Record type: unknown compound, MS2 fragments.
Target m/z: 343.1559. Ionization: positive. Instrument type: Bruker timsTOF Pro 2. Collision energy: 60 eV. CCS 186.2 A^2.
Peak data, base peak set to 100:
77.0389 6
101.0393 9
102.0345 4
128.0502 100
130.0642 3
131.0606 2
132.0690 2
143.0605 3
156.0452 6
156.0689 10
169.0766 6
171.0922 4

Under [M+H]+, neutral M equals 343.1559 - 1.0073 = 342.1486 Da.
10 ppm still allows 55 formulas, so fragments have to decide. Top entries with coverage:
C21H18N4O +1.6 ppm, 98%
C18H19FN4O2 -1.7 ppm, 98%
C11H16F2N10O +2.8 ppm, 98%
Rather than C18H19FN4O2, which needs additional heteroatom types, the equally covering C21H18N4O is selected (+1.6 ppm, RDBE 15).
Going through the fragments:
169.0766 C11H9N2+, loss of C10H10N2O
156.0689 C10H8N2+, loss of C11H11N2O
156.0452 C10H6NO+, loss of C11H13N3
128.0502 C9H6N+, loss of C12H13N3O
77.0389 C6H5+, loss of C15H14N4O; phenyl
The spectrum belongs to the C21H18N4O compound O=C(NCc1nc2ccccc2n1C1CC1)c1cncc2ccccc12.
